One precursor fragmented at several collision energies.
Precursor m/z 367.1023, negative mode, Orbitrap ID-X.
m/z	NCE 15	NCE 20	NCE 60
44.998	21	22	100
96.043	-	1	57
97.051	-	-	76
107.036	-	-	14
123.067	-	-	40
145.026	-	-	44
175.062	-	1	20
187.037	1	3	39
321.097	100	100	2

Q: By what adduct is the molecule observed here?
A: [M+HCOO]-
Q: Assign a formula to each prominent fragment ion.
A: 321.097 C15H12F3N4O-; 175.062 C8H7N4O-; 145.026 C7H4F3-; 97.051 C3H5N4-; 96.043 C3H4N4-
Q: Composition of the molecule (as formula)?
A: C15H13F3N4O
Q: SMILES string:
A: Cc1nc(NCc2ccc(-c3cccc(C(F)(F)F)c3)o2)n[nH]1
